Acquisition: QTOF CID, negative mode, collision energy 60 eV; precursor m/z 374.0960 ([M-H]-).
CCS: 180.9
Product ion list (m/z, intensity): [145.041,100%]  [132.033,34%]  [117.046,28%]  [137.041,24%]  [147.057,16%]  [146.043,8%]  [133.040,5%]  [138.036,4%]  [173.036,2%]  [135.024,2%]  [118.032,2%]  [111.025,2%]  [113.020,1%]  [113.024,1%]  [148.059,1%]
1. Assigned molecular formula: C18H15F2N3O4
2. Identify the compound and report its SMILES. c1cc(C(CC(=O)O)NC(=O)Cn2c(=O)[nH]c3ccccc32)c(F)cc1F
